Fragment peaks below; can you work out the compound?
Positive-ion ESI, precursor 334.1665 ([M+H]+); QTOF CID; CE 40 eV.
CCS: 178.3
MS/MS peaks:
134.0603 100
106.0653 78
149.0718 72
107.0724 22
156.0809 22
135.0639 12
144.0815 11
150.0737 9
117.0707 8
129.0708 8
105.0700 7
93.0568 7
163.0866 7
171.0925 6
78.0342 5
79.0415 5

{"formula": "C19H19N5O", "smiles": "O=C(CCc1cccnc1)N1CC(n2cc(-c3ccccc3)nn2)C1"}
